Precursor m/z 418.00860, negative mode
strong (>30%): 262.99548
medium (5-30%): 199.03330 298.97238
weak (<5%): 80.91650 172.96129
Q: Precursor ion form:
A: [M-H]-
Q: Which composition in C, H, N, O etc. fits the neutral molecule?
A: C18H14ClN3O3S2
Q: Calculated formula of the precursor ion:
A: C18H13ClN3O3S2-
Q: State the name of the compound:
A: 3-{[(anilinocarbonyl)amino]sulfonyl}-4-[(2-chlorophenyl)sulfanyl]pyridine
Q: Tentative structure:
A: O=C(Nc1ccccc1)NS(=O)(=O)c1cnccc1Sc1ccccc1Cl
Q: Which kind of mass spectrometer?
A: Orbitrap ID-X
Q: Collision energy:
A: 30% (normalized)
